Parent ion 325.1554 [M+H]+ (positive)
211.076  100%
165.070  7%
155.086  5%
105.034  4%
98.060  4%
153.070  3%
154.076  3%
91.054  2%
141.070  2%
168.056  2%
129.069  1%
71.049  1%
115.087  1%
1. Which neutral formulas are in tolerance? C19H20N2O3 (+2.3 ppm), C16H24ClF3O (+4.2 ppm), C7H20F4N8S (+4.2 ppm), C12H25N2O6P (+9.6 ppm); 42 CHNOPSFCl formulas within 10 ppm
2. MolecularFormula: C19H20N2O3
3. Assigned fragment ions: 211.076 C14H11O2+; 165.070 C13H9+; 155.086 C12H11+; 105.034 C7H5O+; 98.060 C5H8NO+
4. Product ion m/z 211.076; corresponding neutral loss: C5H10N2O
5. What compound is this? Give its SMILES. O=C1CCC(NC(=O)c2cc(Cc3ccccc3)ccc2O)CN1
6. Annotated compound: 5-benzyl-2-hydroxy-N-(6-oxopiperidin-3-yl)benzamide
7. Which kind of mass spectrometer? Bruker timsTOF Pro 2
8. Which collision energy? 40 eV
9. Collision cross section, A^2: 178.7
